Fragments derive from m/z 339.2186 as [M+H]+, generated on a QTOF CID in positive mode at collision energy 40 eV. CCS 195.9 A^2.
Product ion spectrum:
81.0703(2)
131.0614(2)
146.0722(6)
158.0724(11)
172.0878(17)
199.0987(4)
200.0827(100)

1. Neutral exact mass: 338.2107
2. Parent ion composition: C20H27N4O+
3. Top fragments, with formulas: 200.0827 C11H10N3O+; 199.0987 C11H11N4+; 172.0878 C10H10N3+; 158.0724 C9H8N3+; 146.0722 C8H8N3+
4. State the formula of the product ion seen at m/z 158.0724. C9H8N3+
5. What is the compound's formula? C20H26N4O
6. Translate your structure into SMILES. c1(CCC(=O)NC2CC2C2CCCCC2)nncn1-c1ccccc1
